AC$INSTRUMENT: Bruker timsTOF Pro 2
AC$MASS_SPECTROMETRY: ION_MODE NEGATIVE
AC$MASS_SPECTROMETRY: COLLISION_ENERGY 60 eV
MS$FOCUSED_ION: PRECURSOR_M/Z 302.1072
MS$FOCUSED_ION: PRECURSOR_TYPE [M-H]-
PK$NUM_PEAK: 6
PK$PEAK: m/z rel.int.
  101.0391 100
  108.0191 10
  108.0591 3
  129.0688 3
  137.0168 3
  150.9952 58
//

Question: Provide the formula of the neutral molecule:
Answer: C16H18ClN3O
Question: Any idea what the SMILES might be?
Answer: c1cc(C2(C(=O)Nc3ccnn3CC)CCC2)ccc1Cl
